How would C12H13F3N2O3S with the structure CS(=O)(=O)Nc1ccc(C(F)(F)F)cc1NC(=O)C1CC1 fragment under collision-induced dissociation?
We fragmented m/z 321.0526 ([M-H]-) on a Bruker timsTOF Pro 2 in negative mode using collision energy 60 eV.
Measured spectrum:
over 30% | 155.0426 [C7H5F2N2-], 181.0220 [C8H3F2N2O-], 185.0518, 201.0283 [C8H4F3N2O-], 225.0652 [C11H8F3N2-]
5 to 30% | 63.9635 [O2S-], 78.9868 [CH3O2S-], 115.0300, 161.0158, 165.0462, 175.0488 [C7H6F3N2-], 205.0582 [C11H7F2N2-]
CCS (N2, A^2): 170.0
